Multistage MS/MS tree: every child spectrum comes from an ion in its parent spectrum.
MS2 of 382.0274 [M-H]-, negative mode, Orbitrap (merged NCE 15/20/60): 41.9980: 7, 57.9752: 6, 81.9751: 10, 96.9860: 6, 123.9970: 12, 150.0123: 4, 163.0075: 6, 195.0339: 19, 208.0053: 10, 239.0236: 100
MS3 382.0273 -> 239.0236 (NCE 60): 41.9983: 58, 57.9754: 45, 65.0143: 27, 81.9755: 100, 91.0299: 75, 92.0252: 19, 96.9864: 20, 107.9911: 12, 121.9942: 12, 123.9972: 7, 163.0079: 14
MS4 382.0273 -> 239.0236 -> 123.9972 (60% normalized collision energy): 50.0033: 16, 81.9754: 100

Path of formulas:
C13H12N5O5S2- -(C5H5NO2S)-> C8H7N4O3S- -(C4H5NO3)-> C4H2N3S-
formula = C13H13N5O5S2
smiles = O=C(NC1C(=O)N2C(C(=O)O)=CCSC12)C(=NOC)c1csc(N)n1
name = ceftizoxime
